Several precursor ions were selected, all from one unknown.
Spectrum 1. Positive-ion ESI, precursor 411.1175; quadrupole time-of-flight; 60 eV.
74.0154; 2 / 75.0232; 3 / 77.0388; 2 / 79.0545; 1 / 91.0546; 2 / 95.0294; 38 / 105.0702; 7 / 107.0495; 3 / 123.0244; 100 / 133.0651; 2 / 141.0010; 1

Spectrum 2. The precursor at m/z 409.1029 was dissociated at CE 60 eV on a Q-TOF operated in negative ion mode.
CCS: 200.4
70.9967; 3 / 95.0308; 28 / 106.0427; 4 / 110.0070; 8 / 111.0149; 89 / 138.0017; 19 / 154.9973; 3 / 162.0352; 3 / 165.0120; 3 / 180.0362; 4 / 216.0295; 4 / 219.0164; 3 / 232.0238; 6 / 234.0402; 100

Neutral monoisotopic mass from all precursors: 410.1102 from 411.1175 as [M+H]+; 410.1102 from 409.1029 as [M-H]-.
{"formula": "C22H19FN2O3S", "fragments": "from the [M+H]+ precursor, 123.0244 C7H4FO+; 105.0702 C8H9+; 95.0294 C6H4F+", "smiles": "Cc1cc(NC(=O)c2cccc(F)c2)sc1C(=O)N1CCOc2ccccc2C1"}
